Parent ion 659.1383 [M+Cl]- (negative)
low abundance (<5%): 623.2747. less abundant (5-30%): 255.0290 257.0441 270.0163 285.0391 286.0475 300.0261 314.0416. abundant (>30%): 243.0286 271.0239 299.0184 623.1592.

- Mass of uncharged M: 624.1690
- Molecular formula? C28H32O16
- Can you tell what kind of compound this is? Flavonoids / Flavonoid glycosides
- Anyone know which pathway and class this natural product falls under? Shikimates and Phenylpropanoids / Flavonoids
- Which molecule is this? Isorhamnetin 3-neohesperidoside
- Elucidated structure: COc1cc(-c2oc3cc(O)cc(O)c3c(=O)c2OC2OC(CO)C(O)C(O)C2OC2OC(C)C(O)C(O)C2O)ccc1O
- Known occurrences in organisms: Calendula officinalis, Zea mays
- Instrument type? Orbitrap ID-X
- Energy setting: merged NCE 15/20/60
